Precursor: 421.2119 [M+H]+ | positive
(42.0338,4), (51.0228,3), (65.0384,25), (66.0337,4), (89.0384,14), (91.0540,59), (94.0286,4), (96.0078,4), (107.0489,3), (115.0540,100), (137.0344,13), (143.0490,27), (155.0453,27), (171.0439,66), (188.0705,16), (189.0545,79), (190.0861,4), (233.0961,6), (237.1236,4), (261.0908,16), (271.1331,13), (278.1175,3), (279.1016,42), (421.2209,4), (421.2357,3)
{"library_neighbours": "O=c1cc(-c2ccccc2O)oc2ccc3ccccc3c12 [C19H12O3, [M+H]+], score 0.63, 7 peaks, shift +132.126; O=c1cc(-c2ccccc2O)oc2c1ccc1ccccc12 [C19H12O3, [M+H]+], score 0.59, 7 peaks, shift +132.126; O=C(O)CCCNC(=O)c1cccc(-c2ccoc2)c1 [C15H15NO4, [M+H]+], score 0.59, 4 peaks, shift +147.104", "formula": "C25H28N2O4", "groups": "ester; urea; benzene ring", "smiles": "CC1=C(C(=O)OC2CCCC2C)C(c2ccccc2OCc2ccccc2)NC(=O)N1", "instrument": "Orbitrap ID-X, MSn scans merged into one pseudo-MS2", "collision_energy": "stepped or merged NCE 15/20/40/60"}
